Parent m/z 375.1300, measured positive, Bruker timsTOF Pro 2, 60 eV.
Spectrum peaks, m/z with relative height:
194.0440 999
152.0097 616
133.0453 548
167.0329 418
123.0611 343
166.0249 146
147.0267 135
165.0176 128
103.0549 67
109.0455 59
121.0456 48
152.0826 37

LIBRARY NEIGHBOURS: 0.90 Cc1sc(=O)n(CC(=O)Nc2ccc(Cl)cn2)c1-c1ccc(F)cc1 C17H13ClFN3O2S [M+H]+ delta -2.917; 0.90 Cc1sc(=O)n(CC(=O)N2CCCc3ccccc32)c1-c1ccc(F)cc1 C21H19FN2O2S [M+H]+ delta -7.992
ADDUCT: [M+H]+
CANDIDATE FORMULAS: C18H19FN4O2S (+3.9 ppm), C10H23FN6O4S2 (+5.6 ppm), C23H19FN2S (-6.9 ppm), C12H22Cl2F2N6O (+7.2 ppm); 118 CHNOPSFCl formulas within 10 ppm
FORMULA: C18H19FN4O2S
GROUPS: amide, benzene ring, pyrazole, thiazole, aryl fluoride
SMILES: c1cc(-c2c(C)sc(=O)n2CC(=O)Nc2cn(C)nc2CC)ccc1F
